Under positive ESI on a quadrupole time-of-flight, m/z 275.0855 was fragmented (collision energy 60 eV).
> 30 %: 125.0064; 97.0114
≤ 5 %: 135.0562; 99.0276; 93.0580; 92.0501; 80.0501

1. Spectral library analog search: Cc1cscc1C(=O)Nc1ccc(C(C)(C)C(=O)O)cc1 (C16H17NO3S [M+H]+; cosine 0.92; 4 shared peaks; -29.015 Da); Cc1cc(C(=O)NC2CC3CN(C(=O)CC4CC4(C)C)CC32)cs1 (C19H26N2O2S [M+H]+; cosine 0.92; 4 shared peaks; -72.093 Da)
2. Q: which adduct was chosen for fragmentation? [M+H]+
3. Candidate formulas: C14H14N2O2S (+2.3 ppm), C11H12F6O (-3.7 ppm), C10H14N2O7 (-6.8 ppm), C7H17ClFN4O2P (+7.5 ppm); 39 CHNOPSFCl formulas within 10 ppm
4. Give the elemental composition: C14H14N2O2S
5. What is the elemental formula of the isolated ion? C14H15N2O2S+
6. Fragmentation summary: 125.0064 C6H5OS+; 97.0114 C5H5S+
7. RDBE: 9
8. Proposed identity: N-(3-acetamidophenyl)-3-methylthiophene-2-carboxamide
9. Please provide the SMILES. N(C(=O)c1sccc1C)c1cccc(NC(C)=O)c1
